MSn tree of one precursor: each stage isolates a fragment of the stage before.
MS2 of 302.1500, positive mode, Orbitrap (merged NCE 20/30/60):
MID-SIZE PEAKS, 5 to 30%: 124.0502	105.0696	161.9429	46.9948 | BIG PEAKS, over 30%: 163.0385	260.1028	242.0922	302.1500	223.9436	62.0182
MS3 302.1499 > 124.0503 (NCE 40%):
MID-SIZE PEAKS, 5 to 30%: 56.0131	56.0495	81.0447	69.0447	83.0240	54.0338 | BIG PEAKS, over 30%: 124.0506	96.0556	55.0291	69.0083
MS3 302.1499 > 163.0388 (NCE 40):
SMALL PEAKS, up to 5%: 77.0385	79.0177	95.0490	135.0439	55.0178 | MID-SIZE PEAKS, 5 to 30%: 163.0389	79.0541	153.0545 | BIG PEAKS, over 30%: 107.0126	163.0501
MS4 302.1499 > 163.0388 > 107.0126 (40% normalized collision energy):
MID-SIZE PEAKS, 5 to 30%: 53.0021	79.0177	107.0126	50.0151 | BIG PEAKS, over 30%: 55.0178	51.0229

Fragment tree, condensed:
C16H20N3O3+ -(C11H14O2)-> C5H6N3O+
C16H20N3O3+ -(C7H13N3)-> C9H7O3+ -(C3H4O)-> C6H3O2+
{"adduct": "[M+H]+", "formula": "C16H19N3O3", "smiles": "C(C)(C)n1nc(C)cc1NC(=O)c1ccc2c(c1)OCCO2"}
